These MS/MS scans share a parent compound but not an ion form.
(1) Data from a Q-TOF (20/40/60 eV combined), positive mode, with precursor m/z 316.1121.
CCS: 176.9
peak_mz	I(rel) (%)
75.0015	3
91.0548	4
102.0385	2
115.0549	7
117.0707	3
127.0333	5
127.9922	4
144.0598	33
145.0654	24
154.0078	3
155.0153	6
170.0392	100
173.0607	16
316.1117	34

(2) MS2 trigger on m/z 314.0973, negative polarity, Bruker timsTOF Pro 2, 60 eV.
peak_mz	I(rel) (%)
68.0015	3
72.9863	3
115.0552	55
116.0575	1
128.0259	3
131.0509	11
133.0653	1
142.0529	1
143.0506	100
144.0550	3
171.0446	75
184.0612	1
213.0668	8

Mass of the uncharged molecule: 315.1048 from 316.1121 as [M+H]+; 315.1046 from 314.0973 as [M-H]-.
FORMULA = C16H17N3O2S
FRAGMENTS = from the [M-H]- precursor, 171.0446 C11H7O2-; 143.0506 C10H7O-; 131.0509 C9H7O-; 115.0552 C9H7-
SMILES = Cc1ccc2occ(CC(=O)Nc3nnc(C(C)C)s3)c2c1
